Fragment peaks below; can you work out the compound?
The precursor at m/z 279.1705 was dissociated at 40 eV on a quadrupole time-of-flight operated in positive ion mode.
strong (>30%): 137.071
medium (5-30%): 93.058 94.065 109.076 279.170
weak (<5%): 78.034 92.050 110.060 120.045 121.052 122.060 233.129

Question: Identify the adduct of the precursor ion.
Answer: [M+H]+
Question: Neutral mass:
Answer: 278.1630
Question: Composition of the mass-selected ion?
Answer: C15H23N2O3+
Question: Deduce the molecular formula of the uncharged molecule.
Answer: C15H22N2O3
Question: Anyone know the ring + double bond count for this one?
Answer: 6
Question: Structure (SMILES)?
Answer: Cc1cc(C(=O)NC(CCO)C2CCOCC2)ccn1
